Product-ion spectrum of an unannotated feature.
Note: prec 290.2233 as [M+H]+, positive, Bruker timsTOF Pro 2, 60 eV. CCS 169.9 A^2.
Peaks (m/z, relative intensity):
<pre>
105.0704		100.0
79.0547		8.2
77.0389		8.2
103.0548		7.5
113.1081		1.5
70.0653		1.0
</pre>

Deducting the [M+H]+ adduct from the precursor gives 290.2233 - 1.0073 = 289.2160 Da.
6 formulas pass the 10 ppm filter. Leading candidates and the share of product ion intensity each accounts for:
C14H28FN3O2 -1.8 ppm, 8%
C17H27N3O +2.1 ppm, 100%
C10H24FN9 +7.4 ppm, 9%
C14H31N3OS -9.5 ppm, 2%
Best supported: C17H27N3O, mass error +2.1 ppm, RDBE 6.
Assigned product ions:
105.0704 C8H9+, loss of C9H19N3O
103.0548 C8H7+, loss of C9H21N3O
79.0547 C6H7+, loss of C11H21N3O
77.0389 C6H5+, loss of C11H23N3O; phenyl
Bond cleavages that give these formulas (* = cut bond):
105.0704 *Cc1ccccc1C
103.0548 *Cc1ccccc1C
79.0547 *c1ccccc1*
77.0389 *c1ccccc1*
Formula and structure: C17H27N3O; C(CNC(=O)Cc1ccccc1C)CN1CCN(C)CC1
